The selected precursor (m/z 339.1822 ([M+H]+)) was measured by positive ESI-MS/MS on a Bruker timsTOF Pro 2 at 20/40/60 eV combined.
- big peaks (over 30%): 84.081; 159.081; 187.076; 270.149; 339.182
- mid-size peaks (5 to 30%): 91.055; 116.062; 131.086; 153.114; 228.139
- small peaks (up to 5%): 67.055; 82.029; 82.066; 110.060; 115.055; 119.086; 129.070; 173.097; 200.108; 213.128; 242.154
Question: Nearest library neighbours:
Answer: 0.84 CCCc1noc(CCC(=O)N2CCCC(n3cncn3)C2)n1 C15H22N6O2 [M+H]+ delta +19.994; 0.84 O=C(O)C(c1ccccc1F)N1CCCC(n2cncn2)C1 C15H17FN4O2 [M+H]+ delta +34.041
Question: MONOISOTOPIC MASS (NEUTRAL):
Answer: 338.1743
Question: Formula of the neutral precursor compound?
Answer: C19H22N4O2
Question: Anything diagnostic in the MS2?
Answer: 84.081 = tetrahydropyridinium (piperidine type)
Question: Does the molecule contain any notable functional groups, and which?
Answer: amide, benzene ring, piperidine, furan
Question: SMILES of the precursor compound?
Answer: Cc1ccc2c(CC(=O)N3CCCC(n4cncn4)C3)coc2c1C
